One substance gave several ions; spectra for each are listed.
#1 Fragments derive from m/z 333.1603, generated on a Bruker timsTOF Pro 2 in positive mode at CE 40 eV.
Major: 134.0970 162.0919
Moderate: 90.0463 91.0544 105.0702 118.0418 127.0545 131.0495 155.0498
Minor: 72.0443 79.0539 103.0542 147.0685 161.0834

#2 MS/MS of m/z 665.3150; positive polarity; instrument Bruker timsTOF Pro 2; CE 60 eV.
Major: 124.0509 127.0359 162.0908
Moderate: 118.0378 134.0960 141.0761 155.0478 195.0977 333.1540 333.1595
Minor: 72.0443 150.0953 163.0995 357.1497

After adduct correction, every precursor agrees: 332.1530 from 333.1603 as [M+H]+; 332.1539 from 665.3150 as [2M+H]+.
Formula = C21H20N2O2
Fragments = from the [M+H]+ precursor, 162.0919 C10H12NO+; 155.0498 C11H7O+; 134.0970 C9H12N+; 131.0495 C9H7O+; 118.0418 C8H6O+
Name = N-{[4-(dimethylcarbamoyl)phenyl]methyl}naphthalene-1-carboxamide
Smiles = CN(C)C(=O)c1ccc(CNC(=O)c2cccc3ccccc23)cc1
